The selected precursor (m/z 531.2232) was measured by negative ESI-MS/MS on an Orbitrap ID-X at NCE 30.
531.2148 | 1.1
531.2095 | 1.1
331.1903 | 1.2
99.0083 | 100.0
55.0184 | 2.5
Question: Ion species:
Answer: [M-H]-
Question: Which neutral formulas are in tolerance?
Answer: C28H36O10 (-0.7 ppm), C18H33F4N8O4P (+1.2 ppm), C28H38FN2O3PS (-3.8 ppm); 184 CHNOPSFCl formulas within 5 ppm
Question: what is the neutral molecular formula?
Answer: C28H36O10
Question: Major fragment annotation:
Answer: 99.0083 C4H3O3-
Question: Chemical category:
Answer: Prenol lipids / Terpene lactones
Question: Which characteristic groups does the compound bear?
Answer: carboxylic acid, ester, lactone
Question: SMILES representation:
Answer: C=C1CCC2C(C)(COC(=O)CCC(=O)O)C(OC(=O)CCC(=O)O)CCC2(C)C1C=CC1=CCOC1=O
Question: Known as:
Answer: Dehydroandrographolide succinate
